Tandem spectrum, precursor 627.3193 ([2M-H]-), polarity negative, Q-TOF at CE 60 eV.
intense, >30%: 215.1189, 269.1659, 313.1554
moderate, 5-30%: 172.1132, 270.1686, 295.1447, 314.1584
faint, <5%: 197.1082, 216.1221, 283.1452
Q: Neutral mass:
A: 314.1630
Q: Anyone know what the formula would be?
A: C18H22N2O3
Q: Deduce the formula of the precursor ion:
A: C36H43N4O6-
Q: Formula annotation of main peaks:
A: 313.1554 C18H21N2O3-, 269.1659 C17H21N2O-, 215.1189 C13H15N2O-
Q: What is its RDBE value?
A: 9
Q: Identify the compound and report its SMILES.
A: CC(C)(C)c1ccc2cc(C(=O)N3CCC(C(=O)O)C3)[nH]c2c1
